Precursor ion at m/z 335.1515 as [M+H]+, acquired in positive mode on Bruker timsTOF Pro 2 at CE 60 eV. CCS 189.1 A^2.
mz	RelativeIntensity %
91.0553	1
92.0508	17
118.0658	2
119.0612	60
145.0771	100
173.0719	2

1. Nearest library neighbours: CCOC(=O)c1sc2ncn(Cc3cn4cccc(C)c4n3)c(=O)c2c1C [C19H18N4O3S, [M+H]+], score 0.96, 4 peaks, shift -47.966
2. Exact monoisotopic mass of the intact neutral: 334.1430
3. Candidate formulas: C13H23ClF4N2O (+2.2 ppm), C19H18N4O2 (+3.7 ppm), C8H24ClFN8OS (-7.2 ppm); 55 CHNOPSFCl formulas within 10 ppm
4. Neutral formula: C19H18N4O2
5. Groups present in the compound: amide; lactam; benzene ring; pyridine; imidazole
6. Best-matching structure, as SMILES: c1cc(NC(=O)Cc2cn3cccc(C)c3n2)cc2c1NC(=O)CC2
